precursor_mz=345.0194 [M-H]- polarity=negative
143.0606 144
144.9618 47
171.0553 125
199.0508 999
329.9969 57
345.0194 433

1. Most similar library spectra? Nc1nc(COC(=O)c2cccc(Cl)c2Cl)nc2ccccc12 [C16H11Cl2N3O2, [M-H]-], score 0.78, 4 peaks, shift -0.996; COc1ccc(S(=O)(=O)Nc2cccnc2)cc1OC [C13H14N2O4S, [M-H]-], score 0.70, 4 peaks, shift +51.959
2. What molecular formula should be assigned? C17H12Cl2N2O2
3. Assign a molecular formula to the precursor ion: C17H11Cl2N2O2-
4. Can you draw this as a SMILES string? Cc1nc2ccccc2nc1OCC(=O)c1ccc(Cl)c(Cl)c1
5. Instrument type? Orbitrap ID-X
6. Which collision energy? stepped or merged NCE 20/30/60
